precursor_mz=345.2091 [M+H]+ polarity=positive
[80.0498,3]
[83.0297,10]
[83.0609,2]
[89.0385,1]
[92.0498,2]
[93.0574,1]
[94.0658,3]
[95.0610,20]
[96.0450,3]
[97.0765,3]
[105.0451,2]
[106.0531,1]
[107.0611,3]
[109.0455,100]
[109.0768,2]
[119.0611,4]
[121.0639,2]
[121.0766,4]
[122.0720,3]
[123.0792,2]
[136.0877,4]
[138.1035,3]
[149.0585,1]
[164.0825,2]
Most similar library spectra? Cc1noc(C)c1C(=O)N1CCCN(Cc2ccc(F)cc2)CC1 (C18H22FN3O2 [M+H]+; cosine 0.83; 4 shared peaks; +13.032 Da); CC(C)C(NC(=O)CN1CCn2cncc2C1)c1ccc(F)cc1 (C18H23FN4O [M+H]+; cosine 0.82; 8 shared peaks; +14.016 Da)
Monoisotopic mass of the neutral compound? 344.2012
Formulas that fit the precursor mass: C19H25FN4O (+1.7 ppm), C22H24N4 (+5.0 ppm), C13H30ClFN4O3 (+8.1 ppm); 32 CHNOPSFCl formulas within 10 ppm
What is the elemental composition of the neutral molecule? C19H25FN4O
Which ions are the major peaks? 109.0455 C7H6F+; 97.0765 C5H9N2+; 80.0498 C5H6N+
Which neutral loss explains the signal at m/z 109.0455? C12H20N4O
Degree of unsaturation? 9
Write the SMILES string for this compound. CC(CCc1ccccc1F)NC1CC(=O)N(C)C1c1ccnn1C
MS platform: Bruker timsTOF Pro 2
Collision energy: 60 eV
Collision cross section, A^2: 179.1
